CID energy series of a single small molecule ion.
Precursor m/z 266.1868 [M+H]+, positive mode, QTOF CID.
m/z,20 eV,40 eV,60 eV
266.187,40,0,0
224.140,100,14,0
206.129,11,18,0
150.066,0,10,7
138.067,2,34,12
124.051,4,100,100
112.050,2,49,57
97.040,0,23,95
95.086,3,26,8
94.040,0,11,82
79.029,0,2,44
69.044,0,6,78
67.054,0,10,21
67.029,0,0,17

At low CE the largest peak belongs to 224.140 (C11H18N3O2+); by high CE, 124.051 (C5H6N3O+) is largest.
Molecular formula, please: C14H23N3O2. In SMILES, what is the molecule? CC(C)Oc1nccnc1N1CCCC(CO)CC1.
